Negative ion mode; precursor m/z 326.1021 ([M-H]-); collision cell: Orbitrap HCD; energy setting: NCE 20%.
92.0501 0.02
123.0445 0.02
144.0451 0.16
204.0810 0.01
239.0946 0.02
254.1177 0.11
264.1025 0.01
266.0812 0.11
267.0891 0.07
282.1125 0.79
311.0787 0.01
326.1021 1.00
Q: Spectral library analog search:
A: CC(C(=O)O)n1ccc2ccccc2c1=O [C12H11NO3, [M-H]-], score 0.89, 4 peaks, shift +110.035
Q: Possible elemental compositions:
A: C13H17F4NO4 (0.0 ppm), C10H21N3O7S (-2.0 ppm), C22H17NS (+3.7 ppm), C18H17NO5 (-4.0 ppm), C14H18F5NS (+4.2 ppm); 30 CHNOPSFCl formulas within 5 ppm
Q: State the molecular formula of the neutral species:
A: C18H17NO5
Q: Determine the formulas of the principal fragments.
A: 282.1125 C17H16NO3-, 267.0891 C16H13NO3-, 266.0812 C16H12NO3-, 254.1177 C16H16NO2-, 144.0451 C9H6NO-
Q: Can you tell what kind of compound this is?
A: Phenylpropanoids and polyketides > Cinnamic acids and derivatives > Cinnamic acid amides
Q: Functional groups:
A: carboxylic acid, amide, methoxy, benzene ring
Q: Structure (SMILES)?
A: COc1ccc(C=CC(=O)Nc2ccccc2C(=O)O)cc1OC
Q: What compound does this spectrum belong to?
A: tranilast
